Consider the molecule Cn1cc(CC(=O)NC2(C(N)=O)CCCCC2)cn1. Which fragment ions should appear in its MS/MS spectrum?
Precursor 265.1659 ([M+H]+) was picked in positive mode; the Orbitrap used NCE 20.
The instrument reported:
98.0965:100 220.1446:100 248.1395:8 95.0610:2
